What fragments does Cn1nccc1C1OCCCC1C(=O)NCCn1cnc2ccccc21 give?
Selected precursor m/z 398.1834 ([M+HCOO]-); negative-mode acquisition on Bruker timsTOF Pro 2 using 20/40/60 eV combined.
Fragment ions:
strong (>30%): 117.046 [C7H5N2-] 352.179 [C19H22N5O2-]
medium (5-30%): 353.178
